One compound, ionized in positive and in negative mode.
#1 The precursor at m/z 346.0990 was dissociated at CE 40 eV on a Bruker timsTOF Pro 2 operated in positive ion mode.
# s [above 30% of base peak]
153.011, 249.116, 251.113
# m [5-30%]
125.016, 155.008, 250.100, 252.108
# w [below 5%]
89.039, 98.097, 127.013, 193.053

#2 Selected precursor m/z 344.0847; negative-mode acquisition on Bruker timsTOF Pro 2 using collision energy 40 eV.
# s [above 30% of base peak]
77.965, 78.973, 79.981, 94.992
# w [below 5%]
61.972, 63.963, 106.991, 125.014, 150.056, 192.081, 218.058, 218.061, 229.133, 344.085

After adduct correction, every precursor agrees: 345.0917 from 346.0990 as [M+H]+, 345.0920 from 344.0847 as [M-H]-.
- Which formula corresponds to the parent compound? C14H20ClN3O3S
- Peak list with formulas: from the [M+H]+ precursor, 250.100 C14H17ClNO+; 249.116 C14H18ClN2+; 153.011 C8H6ClO+; 125.016 C7H6Cl+
- Best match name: N-{[1-(2-chloro-4-methylbenzoyl)piperidin-2-yl]methyl}aminosulfonamide
- Predicted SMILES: Cc1ccc(C(=O)N2CCCCC2CNS(N)(=O)=O)c(Cl)c1
